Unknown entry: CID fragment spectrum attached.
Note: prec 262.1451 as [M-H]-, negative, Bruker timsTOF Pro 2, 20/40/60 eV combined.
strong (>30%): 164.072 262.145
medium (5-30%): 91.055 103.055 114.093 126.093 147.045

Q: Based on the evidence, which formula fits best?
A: C15H21NO3
Q: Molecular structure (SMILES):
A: CC(C)CCC(=O)NC(Cc1ccccc1)C(=O)O
